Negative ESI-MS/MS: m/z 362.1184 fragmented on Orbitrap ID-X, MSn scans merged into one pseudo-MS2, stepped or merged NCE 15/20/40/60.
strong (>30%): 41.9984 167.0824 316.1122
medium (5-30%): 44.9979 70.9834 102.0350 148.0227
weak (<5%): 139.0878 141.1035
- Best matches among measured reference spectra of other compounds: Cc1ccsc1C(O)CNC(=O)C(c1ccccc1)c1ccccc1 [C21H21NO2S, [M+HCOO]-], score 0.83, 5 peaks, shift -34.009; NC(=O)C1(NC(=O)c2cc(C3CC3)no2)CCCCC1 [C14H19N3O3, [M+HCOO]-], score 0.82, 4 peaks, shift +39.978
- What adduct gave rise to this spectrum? [M+HCOO]-
- Molecular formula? C16H19N3O2S
- Which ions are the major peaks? 316.1122 C16H18N3O2S-; 167.0824 C8H11N2O2-; 148.0227 C8H6NS-; 41.9984 CNO-
- What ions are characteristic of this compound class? 41.9984 = cyanate
- Top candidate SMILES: NC(=O)C1CCCCC1NC(=O)Cc1nsc2ccccc12
